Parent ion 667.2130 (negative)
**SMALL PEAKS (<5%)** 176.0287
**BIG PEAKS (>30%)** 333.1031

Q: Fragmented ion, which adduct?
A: [2M-H]-
Q: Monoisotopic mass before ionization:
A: 334.1100
Q: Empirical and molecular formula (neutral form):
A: C15H18N4O3S
Q: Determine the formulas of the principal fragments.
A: 176.0287 C8H6N3S-
Q: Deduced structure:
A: O=C(NCC1(O)CCOCC1)Nc1nnc(-c2ccccc2)s1
Q: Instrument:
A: Bruker timsTOF Pro 2
Q: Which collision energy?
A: 20 eV
Q: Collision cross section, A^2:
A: 267.7
